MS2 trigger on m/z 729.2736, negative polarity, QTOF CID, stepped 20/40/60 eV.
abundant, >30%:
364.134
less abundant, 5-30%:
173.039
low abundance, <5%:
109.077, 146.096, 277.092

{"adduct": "[2M-H]-", "neutral_mass": "365.1409", "formula": "C17H23N3O4S", "smiles": "CCC(Cc1ccc(NS(=O)(=O)c2c(C)nn(C)c2C)cc1)C(=O)O"}
